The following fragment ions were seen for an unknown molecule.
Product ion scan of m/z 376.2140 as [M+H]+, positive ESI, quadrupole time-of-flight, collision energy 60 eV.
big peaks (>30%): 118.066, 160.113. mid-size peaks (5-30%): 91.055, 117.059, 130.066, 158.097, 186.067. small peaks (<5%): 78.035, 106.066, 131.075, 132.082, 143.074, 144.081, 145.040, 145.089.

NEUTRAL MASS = 375.2059
DIAGNOSTIC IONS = 91.055 = benzyl/tropylium
FORMULA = C22H25N5O
GROUPS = amide; aniline nitrogen; benzene ring; pyridine; pyrrolidine; pyrazole
SMILES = Cc1c(C(=O)N(C)Cc2ccccc2N2CCCC2)cnn1-c1ccccn1
NAME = N,5-dimethyl-1-(pyridin-2-yl)-N-{[2-(pyrrolidin-1-yl)phenyl]methyl}-1H-pyrazole-4-carboxamide
